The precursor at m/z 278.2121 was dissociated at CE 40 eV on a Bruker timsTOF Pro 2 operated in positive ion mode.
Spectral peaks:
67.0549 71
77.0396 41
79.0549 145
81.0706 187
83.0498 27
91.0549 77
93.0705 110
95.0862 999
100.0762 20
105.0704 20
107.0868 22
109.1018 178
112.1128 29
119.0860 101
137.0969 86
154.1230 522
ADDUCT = [M+H]+
FORMULA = C17H27NO2
GROUPS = amide
SMILES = C=CCC1(NC(=O)CC2CC3CCC2C3)CCOCC1
